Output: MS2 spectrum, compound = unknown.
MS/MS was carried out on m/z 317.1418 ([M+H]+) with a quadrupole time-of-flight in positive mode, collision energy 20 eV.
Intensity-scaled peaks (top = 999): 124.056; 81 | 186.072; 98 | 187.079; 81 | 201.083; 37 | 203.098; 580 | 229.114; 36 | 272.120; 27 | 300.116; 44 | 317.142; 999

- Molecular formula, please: C16H17FN4O2
- Annotated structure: CC1(C2CCN(c3cccc(F)c3C#N)CC2)NC(=O)NC1=O
